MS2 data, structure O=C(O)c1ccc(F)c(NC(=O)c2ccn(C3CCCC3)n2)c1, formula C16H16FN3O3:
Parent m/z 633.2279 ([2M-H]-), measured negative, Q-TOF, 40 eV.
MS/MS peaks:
110.0395 ... 41 / 184.0514 ... 180 / 204.0577 ... 21 / 316.1103 ... 1000
